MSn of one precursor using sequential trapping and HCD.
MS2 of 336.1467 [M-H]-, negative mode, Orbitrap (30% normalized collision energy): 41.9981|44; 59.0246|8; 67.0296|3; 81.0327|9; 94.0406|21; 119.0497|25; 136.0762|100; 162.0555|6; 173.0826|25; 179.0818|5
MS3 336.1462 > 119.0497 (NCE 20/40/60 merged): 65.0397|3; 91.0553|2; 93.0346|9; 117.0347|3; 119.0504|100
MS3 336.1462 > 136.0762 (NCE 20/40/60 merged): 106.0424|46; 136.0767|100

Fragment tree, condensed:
C18H18N5O2- -(C10H11N5O)-> C8H7O-
C18H18N5O2- -(C10H8N4O)-> C8H10NO-
Neutral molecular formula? C18H19N5O2. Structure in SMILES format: O=C(NCCc1ccc(O)cc1)Nc1ccn(Cc2ccccn2)n1.
